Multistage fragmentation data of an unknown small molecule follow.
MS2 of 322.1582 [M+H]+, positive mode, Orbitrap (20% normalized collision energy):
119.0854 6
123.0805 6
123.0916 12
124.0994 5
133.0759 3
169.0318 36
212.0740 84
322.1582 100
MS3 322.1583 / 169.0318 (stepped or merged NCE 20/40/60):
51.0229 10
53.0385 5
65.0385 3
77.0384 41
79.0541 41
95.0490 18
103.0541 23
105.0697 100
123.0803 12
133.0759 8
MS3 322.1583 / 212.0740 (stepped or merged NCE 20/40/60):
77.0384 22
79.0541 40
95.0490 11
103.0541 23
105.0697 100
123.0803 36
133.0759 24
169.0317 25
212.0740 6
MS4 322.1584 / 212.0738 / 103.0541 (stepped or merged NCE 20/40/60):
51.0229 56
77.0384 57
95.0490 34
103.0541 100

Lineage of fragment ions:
C16H24N3O2S+, minus C8H15N3 gives C8H9O2S+
C16H24N3O2S+, minus C6H10N2 gives C10H14NO2S+, minus C2H7NO2S gives C8H7+
1. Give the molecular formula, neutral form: C16H23N3O2S
2. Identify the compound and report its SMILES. c1cc(C)cc(S(=O)(=O)N(C)Cc2c(C)nn(C)c2C)c1C
